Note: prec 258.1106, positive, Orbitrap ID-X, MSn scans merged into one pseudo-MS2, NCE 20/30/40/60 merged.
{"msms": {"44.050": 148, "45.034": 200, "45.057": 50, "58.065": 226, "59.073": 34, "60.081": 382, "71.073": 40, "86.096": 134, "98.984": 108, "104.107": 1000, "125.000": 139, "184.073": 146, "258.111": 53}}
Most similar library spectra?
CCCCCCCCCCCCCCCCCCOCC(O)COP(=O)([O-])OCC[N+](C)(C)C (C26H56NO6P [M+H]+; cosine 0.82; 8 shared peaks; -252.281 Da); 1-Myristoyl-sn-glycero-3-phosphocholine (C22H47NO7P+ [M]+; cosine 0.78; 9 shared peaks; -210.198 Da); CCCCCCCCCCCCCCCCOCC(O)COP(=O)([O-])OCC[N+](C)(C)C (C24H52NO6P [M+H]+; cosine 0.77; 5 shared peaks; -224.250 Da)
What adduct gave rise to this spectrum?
[M]+
Elemental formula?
C8H21NO6P+
Neutral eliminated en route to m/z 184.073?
C3H6O2
Biosynthetic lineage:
Fatty acids; Glycerophospholipids
Tentative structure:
C[N+](C)(C)CCOP(=O)(O)OCC(O)CO
Known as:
Choline Alfoscerate
